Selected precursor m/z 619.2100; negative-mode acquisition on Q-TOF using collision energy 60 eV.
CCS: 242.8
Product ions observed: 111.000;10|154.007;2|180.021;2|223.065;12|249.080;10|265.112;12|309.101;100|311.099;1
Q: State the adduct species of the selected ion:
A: [2M-H]-
Q: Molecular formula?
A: C15H19ClN2O3
Q: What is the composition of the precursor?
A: C30H37Cl2N4O6-
Q: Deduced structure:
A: O=C(O)CCCN1CCN(C(=O)c2ccc(Cl)cc2)CC1
